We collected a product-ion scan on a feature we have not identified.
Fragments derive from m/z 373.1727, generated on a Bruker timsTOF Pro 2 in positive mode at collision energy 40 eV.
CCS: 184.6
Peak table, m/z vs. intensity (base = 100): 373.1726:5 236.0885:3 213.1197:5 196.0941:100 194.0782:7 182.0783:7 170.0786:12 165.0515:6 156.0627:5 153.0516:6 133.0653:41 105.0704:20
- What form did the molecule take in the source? [M+H]+
- Anyone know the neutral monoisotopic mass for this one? 372.1649
- State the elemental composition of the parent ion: C21H23F2N2O2+
- Identify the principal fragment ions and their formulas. 196.0941 C11H12F2N+, 182.0783 C10H10F2N+, 170.0786 C9H10F2N+, 133.0653 C9H9O+, 105.0704 C8H9+
- Peak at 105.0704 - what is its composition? C8H9+
- Seeing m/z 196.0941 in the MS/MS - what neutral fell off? C10H11NO2
- Neutral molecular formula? C21H22F2N2O2
- Note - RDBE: 11
- Functional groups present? amide, tertiary amine, benzene ring, pyrrolidine, aryl fluoride
- What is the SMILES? c12ccccc1OCC(C(=O)NC1CCN(C)C1c1ccc(F)c(F)c1)C2
